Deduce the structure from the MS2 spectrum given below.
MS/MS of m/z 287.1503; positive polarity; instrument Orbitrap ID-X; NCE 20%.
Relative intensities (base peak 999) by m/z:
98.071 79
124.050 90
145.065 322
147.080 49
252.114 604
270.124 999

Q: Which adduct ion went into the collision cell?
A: [M+H]+
Q: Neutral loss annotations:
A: H3N (ammonia) to 270.124
Q: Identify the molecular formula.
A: C15H18N4O2
Q: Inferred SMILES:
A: COc1cccc2c1CCC2(N)C(=O)Nc1ccn(C)n1
